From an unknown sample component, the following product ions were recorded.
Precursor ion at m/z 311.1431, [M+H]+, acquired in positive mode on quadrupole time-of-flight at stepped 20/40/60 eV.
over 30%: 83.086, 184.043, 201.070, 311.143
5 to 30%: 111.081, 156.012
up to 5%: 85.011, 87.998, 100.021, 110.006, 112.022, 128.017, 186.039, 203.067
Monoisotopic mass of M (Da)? 310.1351
Identify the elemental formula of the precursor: C15H23N2O3S+
Which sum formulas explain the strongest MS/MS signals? 201.070 C8H13N2O2S+, 184.043 C8H10NO2S+, 156.012 C6H6NO2S+, 112.022 C5H6NS+, 111.081 C7H11O+, 83.086 C6H11+
Top-ranked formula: C15H22N2O3S
Report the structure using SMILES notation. CCOC(=O)c1sc(CNC(=O)C2CCCCC2)nc1C
